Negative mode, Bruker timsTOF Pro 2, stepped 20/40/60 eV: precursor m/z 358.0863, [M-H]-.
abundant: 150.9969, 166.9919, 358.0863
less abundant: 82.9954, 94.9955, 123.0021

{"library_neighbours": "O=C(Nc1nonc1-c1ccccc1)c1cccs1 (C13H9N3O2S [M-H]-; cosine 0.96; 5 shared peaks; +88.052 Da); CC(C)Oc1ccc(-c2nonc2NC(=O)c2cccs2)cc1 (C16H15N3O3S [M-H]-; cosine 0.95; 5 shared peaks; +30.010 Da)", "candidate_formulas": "C17H17N3O4S (-1.1 ppm), C12H20F2NO7P (-2.7 ppm), C13H24F2NO2PS2 (-5.1 ppm), C14H24ClF2NOS2 (-5.6 ppm); 108 CHNOPSFCl formulas within 10 ppm", "formula": "C17H17N3O4S", "smiles": "CCOc1ccc(-c2nonc2NC(=O)c2cccs2)cc1OCC", "name": "N-[4-(3,4-diethoxyphenyl)-1,2,5-oxadiazol-3-yl]thiophene-2-carboxamide"}
